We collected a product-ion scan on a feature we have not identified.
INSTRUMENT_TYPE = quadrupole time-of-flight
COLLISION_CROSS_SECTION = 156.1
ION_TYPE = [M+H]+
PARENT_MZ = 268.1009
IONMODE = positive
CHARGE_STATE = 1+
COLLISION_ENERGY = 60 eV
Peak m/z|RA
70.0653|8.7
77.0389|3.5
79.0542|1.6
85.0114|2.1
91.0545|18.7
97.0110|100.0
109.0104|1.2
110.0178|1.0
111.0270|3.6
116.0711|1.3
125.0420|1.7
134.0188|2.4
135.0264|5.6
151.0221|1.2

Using [M+H]+, the arithmetic 268.1009 - 1.0073 gives 267.0936 Da for M.
Elemental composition C13H17NO3S (+2.7 ppm, RDBE 6), picked from 17 formulas within 10 ppm.
Annotated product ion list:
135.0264 C8H7S+, loss of C5H11NO3
111.0270 C6H7S+, loss of C7H11NO3
97.0110 C5H5S+, loss of C8H13NO3
70.0653 C4H8N+, loss of C9H10O3S; pyrrolinium (proline/pyrrolidine immonium)
Product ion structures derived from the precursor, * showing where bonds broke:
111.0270 *CCc1cccs1
97.0110 *Cc1cccs1
70.0653 *C1CCCN1*
Conclusion: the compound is O=C(O)C1CCCN1C(=O)CCCc1cccs1, formula C13H17NO3S.
FYI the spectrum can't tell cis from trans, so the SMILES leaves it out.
